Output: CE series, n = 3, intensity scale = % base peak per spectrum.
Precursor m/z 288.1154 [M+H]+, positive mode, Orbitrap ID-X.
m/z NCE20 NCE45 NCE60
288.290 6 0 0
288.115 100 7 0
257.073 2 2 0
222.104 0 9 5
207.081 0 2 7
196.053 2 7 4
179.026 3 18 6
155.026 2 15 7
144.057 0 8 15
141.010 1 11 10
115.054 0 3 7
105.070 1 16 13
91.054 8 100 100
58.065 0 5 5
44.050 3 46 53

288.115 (C17H19ClNO+) is most intense at low collision energy but is overtaken by 91.054 (C7H7+) at high collision energy.
Q: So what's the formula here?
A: C17H18ClNO
Q: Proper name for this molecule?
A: UNII-UGT5535REQ
Q: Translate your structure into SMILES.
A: CN1CCc2cc(Cl)c(O)cc2C(c2ccccc2)C1
